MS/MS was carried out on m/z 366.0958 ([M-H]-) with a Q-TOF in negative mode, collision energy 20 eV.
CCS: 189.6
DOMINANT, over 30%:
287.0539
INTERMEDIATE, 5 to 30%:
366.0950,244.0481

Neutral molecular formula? C16H21N3O3S2. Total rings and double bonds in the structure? 8. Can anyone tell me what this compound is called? 5-[(4-methylpiperidin-1-yl)sulfonyl]-N-[(1H-pyrrol-2-yl)methyl]thiophene-2-carboxamide. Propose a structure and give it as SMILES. CC1CCN(S(=O)(=O)c2ccc(C(=O)NCc3ccc[nH]3)s2)CC1.
